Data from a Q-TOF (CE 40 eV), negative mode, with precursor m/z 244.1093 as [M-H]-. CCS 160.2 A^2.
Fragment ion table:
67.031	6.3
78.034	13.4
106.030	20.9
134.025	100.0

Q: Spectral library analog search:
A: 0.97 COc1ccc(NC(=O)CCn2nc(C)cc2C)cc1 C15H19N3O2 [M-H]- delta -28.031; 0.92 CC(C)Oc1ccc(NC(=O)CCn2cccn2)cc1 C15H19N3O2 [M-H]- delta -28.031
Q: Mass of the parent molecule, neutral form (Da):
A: 245.1164
Q: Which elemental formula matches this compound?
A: C13H15N3O2
Q: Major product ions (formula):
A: 134.025 C7H4NO2-, 106.030 C6H4NO-, 78.034 C5H4N-, 67.031 C3H3N2-
Q: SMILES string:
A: COc1ccc(NC(=O)CCn2cccn2)cc1
Q: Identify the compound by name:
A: N-(4-methoxyphenyl)-3-(1H-pyrazol-1-yl)propanamide
